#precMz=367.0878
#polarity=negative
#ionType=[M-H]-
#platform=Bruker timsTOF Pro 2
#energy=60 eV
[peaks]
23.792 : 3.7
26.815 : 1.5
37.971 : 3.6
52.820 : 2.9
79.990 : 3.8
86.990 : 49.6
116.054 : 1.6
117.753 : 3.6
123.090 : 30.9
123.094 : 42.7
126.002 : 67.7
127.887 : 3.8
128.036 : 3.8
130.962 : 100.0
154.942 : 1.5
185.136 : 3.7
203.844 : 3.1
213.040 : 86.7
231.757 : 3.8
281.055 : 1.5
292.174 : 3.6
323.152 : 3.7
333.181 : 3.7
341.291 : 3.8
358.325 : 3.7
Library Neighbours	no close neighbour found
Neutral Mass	368.0952
Candidate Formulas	C13H19F3N4OS2 (-0.4 ppm), C17H18ClFN2O4 (+3.2 ppm), C15H26ClO4PS (-7.4 ppm), C15H26Cl2N2S2 (+9.9 ppm); 143 CHNOPSFCl formulas within 10 ppm
Formula	C13H19F3N4OS2
Precursor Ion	C13H18F3N4OS2-
Name	2-{[5-(cyclohexylamino)-1,3,4-thiadiazol-2-yl]sulfanyl}-N-(2,2,2-trifluoroethyl)propanamide
Smiles	c1(NC2CCCCC2)nnc(SC(C)C(=O)NCC(F)(F)F)s1
